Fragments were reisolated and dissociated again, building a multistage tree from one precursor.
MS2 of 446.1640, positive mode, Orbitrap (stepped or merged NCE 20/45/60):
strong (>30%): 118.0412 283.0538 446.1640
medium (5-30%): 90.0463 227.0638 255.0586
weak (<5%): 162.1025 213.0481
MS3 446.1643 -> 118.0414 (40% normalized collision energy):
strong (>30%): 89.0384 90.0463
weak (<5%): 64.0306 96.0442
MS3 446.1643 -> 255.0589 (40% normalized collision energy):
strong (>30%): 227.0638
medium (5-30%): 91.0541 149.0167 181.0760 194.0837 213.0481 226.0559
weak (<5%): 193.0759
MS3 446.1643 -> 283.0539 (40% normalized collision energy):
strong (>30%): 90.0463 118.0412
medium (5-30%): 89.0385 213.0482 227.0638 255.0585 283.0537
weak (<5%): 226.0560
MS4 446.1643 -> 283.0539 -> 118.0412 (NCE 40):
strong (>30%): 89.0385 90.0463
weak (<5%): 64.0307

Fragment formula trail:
C24H24N5O2S+ -(C16H18N5OS)-> C8H6O+
C24H24N5O2S+ -(C10H13N3O)-> C14H11N2OS+
C24H24N5O2S+ -(C9H13N3)-> C15H11N2O2S+ -(C7H5N2OS)-> C8H6O+
1. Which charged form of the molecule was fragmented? [M+H]+
2. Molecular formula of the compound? C24H23N5O2S
3. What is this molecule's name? 1-({4-[4-(PYRIDIN-2-YL)PIPERAZINE-1-CARBONYL]PHENYL}METHYL)-1H,2H,3H-PYRIDO[2,3-B][1,4]THIAZIN-2-ONE
4. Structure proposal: O=C(c1ccc(CN2C(=O)CSc3ncccc32)cc1)N1CCN(c2ccccn2)CC1
